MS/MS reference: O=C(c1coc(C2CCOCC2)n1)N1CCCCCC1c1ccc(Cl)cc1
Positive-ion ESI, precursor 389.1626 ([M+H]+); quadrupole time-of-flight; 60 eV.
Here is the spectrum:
125.016 -> 100 <C7H6Cl+>
150.055 -> 47 <C8H8NO2+>
94.065 -> 45 <C6H8N+>
180.066 -> 43 <C9H10NO3+>
116.062 -> 40 <C9H8+>
152.071 -> 39 <C8H10NO2+>
122.060 -> 38 <C7H8NO+>
115.055 -> 37 <C9H7+>
106.065 -> 31 <C7H8N+>
134.061 -> 23 <C8H8NO+>
151.031 -> 20 <C9H8Cl+>
96.081 -> 19 <C6H10N+>
124.076 -> 18 <C7H10NO+>
79.054 -> 14 <C6H7+>
77.039 -> 14 <C6H5+>
93.057 -> 8 <C6H7N+>
